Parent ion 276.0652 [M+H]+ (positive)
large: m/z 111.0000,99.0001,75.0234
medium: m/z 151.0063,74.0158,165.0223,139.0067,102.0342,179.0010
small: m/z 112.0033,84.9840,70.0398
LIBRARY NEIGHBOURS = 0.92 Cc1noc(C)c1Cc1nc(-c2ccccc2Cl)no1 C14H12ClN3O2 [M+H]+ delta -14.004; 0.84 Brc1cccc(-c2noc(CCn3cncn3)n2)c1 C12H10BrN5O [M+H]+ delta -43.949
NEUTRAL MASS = 275.0574
CANDIDATE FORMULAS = C9H10F5NO3 (-0.6 ppm), C12H10ClN5O (+1.9 ppm), C10H14NO6P (+7.5 ppm); 42 CHNOPSFCl formulas within 10 ppm
FORMULA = C12H10ClN5O
FRAGMENTS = 151.0063 C7H4ClN2+; 111.0000 C6H4Cl+; 75.0234 C6H3+
SMILES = c1(-c2noc(CCn3cncn3)n2)ccccc1Cl
NAME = 3-(2-chlorophenyl)-5-[2-(1H-1,2,4-triazol-1-yl)ethyl]-1,2,4-oxadiazole
INSTRUMENT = Bruker timsTOF Pro 2
COLLISION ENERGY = 60 eV
CCS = 161.0
